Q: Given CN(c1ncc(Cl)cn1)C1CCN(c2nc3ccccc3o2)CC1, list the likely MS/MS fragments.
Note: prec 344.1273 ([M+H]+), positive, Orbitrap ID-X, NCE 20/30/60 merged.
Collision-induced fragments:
high at m/z 344.1269 [C17H19ClN5O+] 201.1021 [C12H13N2O+] 147.0552 [C8H7N2O+].
mid at m/z 173.0711 [C10H9N2O+].
low at m/z 55.0541 [C4H7+].
